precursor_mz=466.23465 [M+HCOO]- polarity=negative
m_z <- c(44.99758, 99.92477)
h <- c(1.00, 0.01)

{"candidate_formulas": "C17H32F5N3O3 (+0.2 ppm), C25H31N3O3 (-0.2 ppm), C17H33ClFN7O2 (-0.9 ppm), C12H30F3N9O4 (-2.0 ppm), C18H36FN5OS2 (+4.5 ppm); 34 CHNOPSFCl formulas within 5 ppm", "formula": "C25H31N3O3", "fragments": "44.99758 CHO2-", "smiles": "CC(C)(C)OC(=O)N1CCC(C(CO)n2c(-c3ccccc3)nc3ccccc32)CC1", "instrument": "Orbitrap ID-X", "collision_energy": "merged NCE 15/20/60"}
